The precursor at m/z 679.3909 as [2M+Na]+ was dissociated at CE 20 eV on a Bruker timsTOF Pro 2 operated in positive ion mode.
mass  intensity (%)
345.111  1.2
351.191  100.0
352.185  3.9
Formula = C17H24N6O
Precursor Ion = C34H48N12NaO2+
Fragments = 351.191 C17H24N6NaO+
Rdbe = 9
